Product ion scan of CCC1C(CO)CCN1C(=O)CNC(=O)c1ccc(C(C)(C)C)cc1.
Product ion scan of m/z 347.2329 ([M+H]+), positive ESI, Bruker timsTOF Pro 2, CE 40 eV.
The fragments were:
95.0860=2[C7H11+]  112.1130=3[C7H14N+]  130.1234=31[C7H16NO+]  133.1022=2[C10H13+]  146.0738=6[C10H10O+]  161.0969=100[C11H13O+]
